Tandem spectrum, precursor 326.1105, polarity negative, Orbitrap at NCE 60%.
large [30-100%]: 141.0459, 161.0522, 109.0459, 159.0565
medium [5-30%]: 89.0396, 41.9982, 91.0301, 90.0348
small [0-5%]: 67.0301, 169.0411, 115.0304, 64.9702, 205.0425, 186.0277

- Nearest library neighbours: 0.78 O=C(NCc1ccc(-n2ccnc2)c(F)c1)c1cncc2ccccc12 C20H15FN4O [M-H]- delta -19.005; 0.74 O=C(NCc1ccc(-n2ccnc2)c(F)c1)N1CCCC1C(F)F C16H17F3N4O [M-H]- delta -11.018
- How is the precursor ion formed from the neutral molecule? [M-H]-
- Which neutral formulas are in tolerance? C18H15F2N3O (-1.7 ppm), C14H22N3O2PS (+2.3 ppm), C13H21N5OS2 (-3.0 ppm), C13H24ClFNO3P (+3.5 ppm), C11H21NO10 (+3.8 ppm); 25 CHNOPSFCl formulas within 5 ppm
- MolecularFormula: C18H15F2N3O
- Major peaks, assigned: 161.0522 C9H6FN2-, 141.0459 C9H5N2-, 109.0459 C7H6F-
- Groups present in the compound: amide, benzene ring, imidazole, aryl fluoride
- Report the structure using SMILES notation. c1nccn1-c1ccc(CNC(=O)c2cc(F)ccc2C)cc1F
